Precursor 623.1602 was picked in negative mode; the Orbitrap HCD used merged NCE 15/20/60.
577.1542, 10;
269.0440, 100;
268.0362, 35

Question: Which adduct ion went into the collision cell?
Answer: [M+HCOO]-
Question: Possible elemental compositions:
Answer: C20H32ClF4N6O3PS (+0.2 ppm), C27H32ClF4O5P (+1.4 ppm), C34H27ClN2O5 (+2.0 ppm), C23H31ClF3N6O2PS (+2.2 ppm), C27H30O14 (-2.7 ppm); 402 CHNOPSFCl formulas within 5 ppm
Question: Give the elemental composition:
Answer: C27H30O14
Question: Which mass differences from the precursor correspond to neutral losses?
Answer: CH2O2 (formic acid from the adduct) to 577.1542
Question: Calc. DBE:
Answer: 13
Question: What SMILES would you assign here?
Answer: O=c1cc(-c2ccc(OC3OC(C)C(O)C(O)C3O)cc2)oc2cc(OC3OC(CO)C(O)C(O)C3O)cc(O)c12
